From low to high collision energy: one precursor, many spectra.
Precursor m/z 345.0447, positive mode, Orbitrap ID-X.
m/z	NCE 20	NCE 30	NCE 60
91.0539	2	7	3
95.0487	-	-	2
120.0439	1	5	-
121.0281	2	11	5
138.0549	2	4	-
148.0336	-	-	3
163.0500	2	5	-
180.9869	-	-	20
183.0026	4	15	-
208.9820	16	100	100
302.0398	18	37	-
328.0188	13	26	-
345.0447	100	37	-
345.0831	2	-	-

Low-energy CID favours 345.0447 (C17H14ClN2O2S+), whereas high-energy CID favours 208.9820 (C10H6ClOS+).
Ion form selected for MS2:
[M+H]+
Which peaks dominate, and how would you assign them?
328.0188 C17H11ClNO2S+, 302.0398 C16H13ClNOS+, 208.9820 C10H6ClOS+, 183.0026 C9H8ClS+, 180.9869 C9H6ClS+
Predicted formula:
C17H13ClN2O2S
Proposed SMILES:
Cc1ccc2c(Cl)c(C(=O)Nc3ccc(C(N)=O)cc3)sc2c1
